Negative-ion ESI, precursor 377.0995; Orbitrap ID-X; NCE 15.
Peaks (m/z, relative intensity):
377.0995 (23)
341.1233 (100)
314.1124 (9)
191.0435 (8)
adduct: [M+Cl]-
neutral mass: 342.1304
formula: C15H17F3N4O2
groups: amide, nitrile, trifluoromethyl
smiles: CC(C(=O)NC1(C#N)CCCCC1)n1nc(C(F)(F)F)ccc1=O
name: N-(1-cyanocyclohexyl)-2-[6-oxo-3-(trifluoromethyl)-1,6-dihydropyridazin-1-yl]propanamide
